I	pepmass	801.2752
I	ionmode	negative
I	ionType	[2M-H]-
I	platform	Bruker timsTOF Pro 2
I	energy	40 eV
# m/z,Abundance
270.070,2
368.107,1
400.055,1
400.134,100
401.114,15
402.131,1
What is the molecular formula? C20H23N3O4S. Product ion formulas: 400.134 C20H22N3O4S-. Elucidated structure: O=C(O)CC(C)(COC)NC(=O)c1cc2c(C)nn(Cc3ccccc3)c2s1.
